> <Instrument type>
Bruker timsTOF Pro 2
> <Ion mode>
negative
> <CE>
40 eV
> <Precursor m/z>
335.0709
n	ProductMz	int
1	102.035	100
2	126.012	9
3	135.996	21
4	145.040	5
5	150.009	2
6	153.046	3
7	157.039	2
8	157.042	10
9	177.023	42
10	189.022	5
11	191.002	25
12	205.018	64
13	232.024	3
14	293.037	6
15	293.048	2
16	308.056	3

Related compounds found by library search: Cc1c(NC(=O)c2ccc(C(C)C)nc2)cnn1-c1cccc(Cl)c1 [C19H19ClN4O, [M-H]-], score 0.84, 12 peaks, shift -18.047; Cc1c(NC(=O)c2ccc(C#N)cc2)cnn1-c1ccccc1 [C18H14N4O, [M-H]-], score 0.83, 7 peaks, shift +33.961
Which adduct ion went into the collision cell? [M-H]-
Neutral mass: 336.0778
Formula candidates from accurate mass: C18H13ClN4O (+1.2 ppm), C11H20F3O4PS (+2.9 ppm), C12H14F6O4 (-4.3 ppm), C10H17ClF4N4S (-5.0 ppm), C11H15F2N4O4P (-5.1 ppm); 103 CHNOPSFCl formulas within 10 ppm
Suggest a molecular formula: C18H13ClN4O
Major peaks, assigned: 205.018 C10H6ClN2O-, 177.023 C9H6ClN2-, 102.035 C7H4N-
Notes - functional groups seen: amide; nitrile; benzene ring; pyrazole; aryl chloride
Elucidated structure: Cc1c(NC(=O)c2cccc(C#N)c2)cnn1-c1ccc(Cl)cc1
